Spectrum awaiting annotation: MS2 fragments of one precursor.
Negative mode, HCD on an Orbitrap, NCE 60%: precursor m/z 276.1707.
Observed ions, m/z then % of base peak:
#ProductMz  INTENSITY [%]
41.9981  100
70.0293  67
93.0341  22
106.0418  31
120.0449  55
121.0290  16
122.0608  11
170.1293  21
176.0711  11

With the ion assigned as [M-H]-, the free molecule has mass 276.1707 + 1.0073 = 277.1780.
For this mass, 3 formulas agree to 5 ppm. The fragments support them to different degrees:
C10H24ClN7 -0.7 ppm, 3%
C8H20FN9O +1.8 ppm, 76%
C15H23N3O2 -3.8 ppm, 100%
Since C15H23N3O2 explains more fragment intensity than any rival, it was chosen (-3.8 ppm, RDBE 6).
Main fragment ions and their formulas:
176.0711 C10H10NO2-, loss of C5H12N2
170.1293 C8H16N3O-, loss of C7H6O
122.0608 C7H8NO-, loss of C8H14N2O
120.0449 C7H6NO-, loss of C8H16N2O
93.0341 C6H5O-, loss of C9H17N3O
70.0293 C3H4NO-, loss of C12H18N2O
41.9981 CNO-, loss of C14H22N2O; cyanate
What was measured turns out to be c1(O)cccc(CNC(=O)C(C)N2CCN(C)CC2)c1, i.e. C15H23N3O2.
